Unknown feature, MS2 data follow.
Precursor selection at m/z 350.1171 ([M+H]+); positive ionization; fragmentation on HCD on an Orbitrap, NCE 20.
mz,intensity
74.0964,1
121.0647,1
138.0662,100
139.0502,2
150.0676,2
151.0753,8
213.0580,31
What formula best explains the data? C16H19N3O4S. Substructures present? amide; methoxy; benzene ring. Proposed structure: O=S(C)(=O)c1ccc(C(C)NC(=O)c2ccc(C)nn2)cc1OC.
